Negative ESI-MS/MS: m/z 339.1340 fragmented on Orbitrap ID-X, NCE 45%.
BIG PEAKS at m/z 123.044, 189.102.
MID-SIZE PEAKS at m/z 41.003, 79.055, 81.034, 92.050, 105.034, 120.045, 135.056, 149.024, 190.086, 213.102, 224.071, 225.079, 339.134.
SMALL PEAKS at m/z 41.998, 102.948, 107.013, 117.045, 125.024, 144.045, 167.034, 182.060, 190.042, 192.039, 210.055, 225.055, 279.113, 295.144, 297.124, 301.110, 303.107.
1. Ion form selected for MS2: [M-H]-
2. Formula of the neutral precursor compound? C19H20N2O4
3. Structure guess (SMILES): Cc1oc(=O)cc(C)c1C(=O)Nc1ccccc1C(=O)N1CCCC1
